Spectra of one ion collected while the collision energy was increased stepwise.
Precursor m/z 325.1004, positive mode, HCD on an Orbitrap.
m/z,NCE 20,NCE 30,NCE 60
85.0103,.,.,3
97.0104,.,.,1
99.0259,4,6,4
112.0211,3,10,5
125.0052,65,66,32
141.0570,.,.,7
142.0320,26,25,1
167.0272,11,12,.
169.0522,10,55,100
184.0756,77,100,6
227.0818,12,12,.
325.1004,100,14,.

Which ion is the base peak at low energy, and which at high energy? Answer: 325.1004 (C18H17N2O2S+) and 169.0522 (C11H7NO+), respectively.
Question: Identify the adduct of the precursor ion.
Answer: [M+H]+
Question: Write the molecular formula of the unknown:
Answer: C18H16N2O2S
Question: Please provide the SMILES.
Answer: COc1ccc(C=NNC(=O)c2sccc2C)c2ccccc12
